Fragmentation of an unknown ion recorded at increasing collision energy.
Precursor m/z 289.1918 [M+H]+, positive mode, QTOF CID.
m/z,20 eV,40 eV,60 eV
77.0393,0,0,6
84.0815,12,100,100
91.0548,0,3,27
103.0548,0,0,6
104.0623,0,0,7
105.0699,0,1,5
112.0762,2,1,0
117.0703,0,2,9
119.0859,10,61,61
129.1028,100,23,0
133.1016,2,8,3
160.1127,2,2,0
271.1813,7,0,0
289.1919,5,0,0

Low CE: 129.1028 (C6H13N2O+) most intense. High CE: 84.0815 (C5H10N+) most intense.
FORMULA	C17H24N2O2
SMILES	C1CCNC(=O)C(NC(=O)CCc2ccc(C)cc2C)C1
